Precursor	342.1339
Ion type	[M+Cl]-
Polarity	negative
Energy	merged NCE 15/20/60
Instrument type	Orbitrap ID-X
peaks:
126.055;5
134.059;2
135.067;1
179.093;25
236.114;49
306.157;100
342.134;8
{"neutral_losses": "ClH (hydrogen chloride) to 306.157", "formula": "C14H21N5O3", "smiles": "CCCC(=O)NCC(=O)Nc1cnc(N2CCOCC2)nc1"}
